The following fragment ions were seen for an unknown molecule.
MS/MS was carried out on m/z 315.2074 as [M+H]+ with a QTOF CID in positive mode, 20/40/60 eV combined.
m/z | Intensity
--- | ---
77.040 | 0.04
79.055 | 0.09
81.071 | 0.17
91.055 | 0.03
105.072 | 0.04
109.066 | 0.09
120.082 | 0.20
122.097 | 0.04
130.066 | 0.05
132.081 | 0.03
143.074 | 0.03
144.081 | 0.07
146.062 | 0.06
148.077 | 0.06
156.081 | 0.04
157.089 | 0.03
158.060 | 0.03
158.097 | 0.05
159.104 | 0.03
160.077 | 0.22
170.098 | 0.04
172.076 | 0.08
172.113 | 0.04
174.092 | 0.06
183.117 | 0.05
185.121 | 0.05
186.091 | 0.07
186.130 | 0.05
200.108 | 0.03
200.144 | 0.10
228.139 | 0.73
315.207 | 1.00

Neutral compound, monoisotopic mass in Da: 314.1994. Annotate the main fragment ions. 228.139 C15H18NO+, 160.077 C10H10NO+, 120.082 C8H10N+. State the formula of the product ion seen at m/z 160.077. C10H10NO+. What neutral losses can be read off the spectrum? C4H9NO (morpholine) to 228.139. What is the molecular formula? C19H26N2O2. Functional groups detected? amide, tertiary amine, benzene ring, morpholine. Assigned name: N-{2-methyl-5-[(morpholin-4-yl)methyl]phenyl}spiro[2.3]hexane-5-carboxamide. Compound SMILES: Cc1ccc(CN2CCOCC2)cc1NC(=O)C1CC2(CC2)C1.
